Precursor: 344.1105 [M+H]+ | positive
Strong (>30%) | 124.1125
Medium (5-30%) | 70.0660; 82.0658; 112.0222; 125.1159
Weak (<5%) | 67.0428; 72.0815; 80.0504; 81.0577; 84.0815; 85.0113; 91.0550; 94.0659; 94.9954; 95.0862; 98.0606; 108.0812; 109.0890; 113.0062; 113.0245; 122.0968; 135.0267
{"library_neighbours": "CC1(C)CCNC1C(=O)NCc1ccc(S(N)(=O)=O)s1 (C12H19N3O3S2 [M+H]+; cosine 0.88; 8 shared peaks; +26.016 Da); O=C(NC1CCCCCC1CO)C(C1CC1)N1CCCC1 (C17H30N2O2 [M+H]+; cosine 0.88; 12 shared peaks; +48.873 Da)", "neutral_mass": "343.1024", "candidate_formulas": "C14H21N3O3S2 (+2.3 ppm), C13H18ClN5O4 (-4.4 ppm), C9H22ClN7OS2 (+4.8 ppm), C16H19F2NO3S (-6.3 ppm), C8H17F4N3O7 (+8.6 ppm); 73 CHNOPSFCl formulas within 10 ppm", "formula": "C14H21N3O3S2", "precursor_ion": "C14H22N3O3S2+", "fragments": "124.1125 C8H14N+, 112.0222 C5H6NS+, 109.0890 C7H11N+, 82.0658 C5H8N+, 81.0577 C5H7N+, 80.0504 C5H6N+, 70.0660 C4H8N+", "groups": "amide; tertiary amine; sulfonamide; pyrrolidine; thiophene", "smiles": "NS(=O)(=O)c1ccc(CNC(=O)C(C2CC2)N2CCCC2)s1", "instrument": "Bruker timsTOF Pro 2", "collision_energy": "60 eV", "ccs": "182.5"}
